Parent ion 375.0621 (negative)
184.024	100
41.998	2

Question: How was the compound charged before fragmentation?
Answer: [M-H]-
Question: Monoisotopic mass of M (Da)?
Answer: 376.0693
Question: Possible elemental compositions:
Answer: C18H14F2N2O3S (+0.2 ppm), C13H23ClFO5PS (+4.6 ppm), C11H20O12S (+4.9 ppm); 92 CHNOPSFCl formulas within 5 ppm
Question: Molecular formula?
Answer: C18H14F2N2O3S
Question: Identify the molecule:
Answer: N-(3-fluorophenyl)-2-[1-(4-fluorophenyl)-2,5-dioxopyrrolidin-3-yl]sulfanylacetamide
Question: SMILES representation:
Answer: O=C(CSC1CC(=O)N(c2ccc(F)cc2)C1=O)Nc1cccc(F)c1
Question: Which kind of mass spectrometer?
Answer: Orbitrap ID-X
Question: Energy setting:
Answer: NCE 20
